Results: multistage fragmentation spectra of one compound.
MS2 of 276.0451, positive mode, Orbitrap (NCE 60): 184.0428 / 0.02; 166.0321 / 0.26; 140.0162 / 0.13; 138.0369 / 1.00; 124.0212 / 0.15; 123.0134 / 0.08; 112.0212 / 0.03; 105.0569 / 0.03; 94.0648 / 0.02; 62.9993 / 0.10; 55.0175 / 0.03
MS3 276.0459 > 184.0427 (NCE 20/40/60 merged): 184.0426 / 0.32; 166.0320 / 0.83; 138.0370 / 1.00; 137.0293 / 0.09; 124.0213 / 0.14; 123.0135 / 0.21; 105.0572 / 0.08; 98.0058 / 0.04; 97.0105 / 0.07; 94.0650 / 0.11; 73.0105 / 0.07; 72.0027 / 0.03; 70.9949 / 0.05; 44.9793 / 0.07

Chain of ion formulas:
C11H15ClNO3S+ -(C3H5ClO)-> C8H10NO2S+
Precursor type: [M+H]+. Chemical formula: C11H14ClNO3S. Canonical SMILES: CCOC(=O)C(=C(O)C(C)Cl)c1nc(C)cs1.
